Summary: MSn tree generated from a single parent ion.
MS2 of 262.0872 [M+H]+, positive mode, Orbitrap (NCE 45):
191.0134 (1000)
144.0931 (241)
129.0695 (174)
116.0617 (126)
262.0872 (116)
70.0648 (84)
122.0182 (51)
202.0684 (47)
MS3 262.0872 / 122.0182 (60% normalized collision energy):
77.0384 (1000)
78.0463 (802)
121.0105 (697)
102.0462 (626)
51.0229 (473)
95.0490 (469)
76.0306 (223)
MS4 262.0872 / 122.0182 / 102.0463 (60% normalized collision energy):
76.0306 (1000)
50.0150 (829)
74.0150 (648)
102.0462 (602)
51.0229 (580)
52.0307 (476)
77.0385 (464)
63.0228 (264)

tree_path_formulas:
C12H15F3NS+, minus C5H9F3N gives C7H6S+
Question: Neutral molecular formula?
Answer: C12H14F3NS
Question: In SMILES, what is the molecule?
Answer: FC(F)(F)Sc1ccc(C2CCCNC2)cc1
